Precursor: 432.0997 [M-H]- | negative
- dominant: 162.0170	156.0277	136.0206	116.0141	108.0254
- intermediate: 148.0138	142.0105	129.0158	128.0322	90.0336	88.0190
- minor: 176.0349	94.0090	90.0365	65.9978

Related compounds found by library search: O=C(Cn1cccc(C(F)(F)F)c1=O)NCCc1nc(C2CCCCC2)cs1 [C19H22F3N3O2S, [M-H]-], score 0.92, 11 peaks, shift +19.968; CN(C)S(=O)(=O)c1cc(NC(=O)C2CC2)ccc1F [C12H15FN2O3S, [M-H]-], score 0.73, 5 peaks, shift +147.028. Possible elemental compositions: C21H18F3N3O2S (-0.5 ppm), C25H20ClNO4 (-2.6 ppm), C27H16FN3S (+4.8 ppm), C17H22F2N3O4PS (+7.6 ppm); 253 CHNOPSFCl formulas within 10 ppm. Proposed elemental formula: C21H18F3N3O2S. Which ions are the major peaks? 162.0170 C6H3F3NO-; 136.0206 C7H3FNO-; 116.0141 C7H2NO-. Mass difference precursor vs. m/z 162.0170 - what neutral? C15H14N2OS. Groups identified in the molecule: amide, benzene ring, pyridine, thiazole, trifluoromethyl. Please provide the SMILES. O=C(Cn1cccc(C(F)(F)F)c1=O)NC1CCCc2nc(-c3ccccc3)sc21. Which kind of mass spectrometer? Bruker timsTOF Pro 2. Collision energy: 60 eV. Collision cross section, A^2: 202.7.
